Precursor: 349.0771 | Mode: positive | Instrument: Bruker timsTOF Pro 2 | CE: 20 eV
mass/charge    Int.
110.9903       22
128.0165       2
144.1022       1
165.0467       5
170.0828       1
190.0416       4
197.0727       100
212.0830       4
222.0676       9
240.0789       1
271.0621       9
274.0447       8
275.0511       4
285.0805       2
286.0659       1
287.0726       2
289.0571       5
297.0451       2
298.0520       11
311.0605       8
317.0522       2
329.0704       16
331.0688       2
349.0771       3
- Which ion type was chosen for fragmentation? [M+H]+
- Neutral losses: FH (hydrogen fluoride) to 329.0704
- Elemental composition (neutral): C15H13FN4O3S
- Rings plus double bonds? 11
- Annotated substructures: methoxy, aniline nitrogen, carbamate, benzene ring, thiophene, aryl fluoride
- Structure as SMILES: COC(=O)Nc1cc(NCc2noc(-c3ccsc3)n2)ccc1F
- Chemical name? methyl N-[2-fluoro-5-({[5-(thiophen-3-yl)-1,2,4-oxadiazol-3-yl]methyl}amino)phenyl]carbamate
